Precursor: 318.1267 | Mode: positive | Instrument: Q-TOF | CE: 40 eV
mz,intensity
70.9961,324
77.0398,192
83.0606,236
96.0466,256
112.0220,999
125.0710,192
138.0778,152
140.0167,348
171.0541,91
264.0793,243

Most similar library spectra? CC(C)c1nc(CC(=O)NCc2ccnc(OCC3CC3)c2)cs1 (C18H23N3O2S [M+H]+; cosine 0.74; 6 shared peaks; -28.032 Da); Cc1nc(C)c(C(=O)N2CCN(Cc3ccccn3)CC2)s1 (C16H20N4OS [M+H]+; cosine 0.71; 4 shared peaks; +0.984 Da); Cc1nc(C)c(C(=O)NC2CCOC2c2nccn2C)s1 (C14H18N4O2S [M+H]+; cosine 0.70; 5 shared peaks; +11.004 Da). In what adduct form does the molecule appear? [M+H]+. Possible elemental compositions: C16H19N3O2S (-1.2 ppm), C12H19N3O7 (-9.1 ppm), C8H15F4N7O2 (-9.2 ppm); 49 CHNOPSFCl formulas within 10 ppm. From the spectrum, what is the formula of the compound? C16H19N3O2S. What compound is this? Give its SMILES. Cc1nc(CC(=O)NCc2ccnc(OCC3CC3)c2)cs1.
